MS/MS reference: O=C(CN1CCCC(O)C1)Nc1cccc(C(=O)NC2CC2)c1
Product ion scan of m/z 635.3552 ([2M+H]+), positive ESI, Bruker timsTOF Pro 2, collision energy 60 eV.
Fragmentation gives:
#mz	Height	Annotation
318.1814	24	C17H24N3O3+
300.1715	21	C17H22N3O2+
261.1219	10	C14H17N2O3+
233.1289	2	C13H17N2O2+
186.0908	5	C12H12NO+
114.0916	100	C6H12NO+
96.0803	23	C6H10N+
CCS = 251.4
